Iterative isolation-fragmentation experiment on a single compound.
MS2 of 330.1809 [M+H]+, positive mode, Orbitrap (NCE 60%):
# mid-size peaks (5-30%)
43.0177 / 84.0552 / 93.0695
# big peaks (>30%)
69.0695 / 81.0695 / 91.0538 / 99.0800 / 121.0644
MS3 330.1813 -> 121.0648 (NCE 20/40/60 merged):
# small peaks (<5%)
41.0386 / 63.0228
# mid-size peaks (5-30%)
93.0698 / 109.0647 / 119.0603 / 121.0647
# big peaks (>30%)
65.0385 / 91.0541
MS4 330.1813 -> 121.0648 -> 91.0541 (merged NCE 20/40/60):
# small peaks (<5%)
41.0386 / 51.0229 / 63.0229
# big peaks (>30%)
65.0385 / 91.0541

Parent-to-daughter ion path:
C18H24N3O3+ -(C10H15N3O2)-> C8H9O+ -(CH2O)-> C7H7+
What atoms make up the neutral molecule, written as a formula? C18H23N3O3. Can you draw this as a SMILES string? COc1ccccc1CC(=O)Nc1cnn(CC2CCOCC2)c1.
